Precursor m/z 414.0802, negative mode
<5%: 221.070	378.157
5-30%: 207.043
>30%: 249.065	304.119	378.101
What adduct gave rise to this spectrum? [M+Cl]-
Candidate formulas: C11H19ClFN9OS (+0.6 ppm), C19H17N5O2S (+1.3 ppm), C10H24Cl2FN7OS (-4.3 ppm); 61 CHNOPSFCl formulas within 5 ppm
Which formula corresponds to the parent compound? C19H17N5O2S
Major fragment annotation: 378.101 C19H16N5O2S-
Q: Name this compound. BAY 60-6583
What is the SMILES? N#Cc1c(N)nc(SCC(N)=O)c(C#N)c1-c1ccc(OCC2CC2)cc1
Which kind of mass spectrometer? Orbitrap ID-X, MSn scans merged into one pseudo-MS2
Energy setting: NCE 15/20/40/60 merged
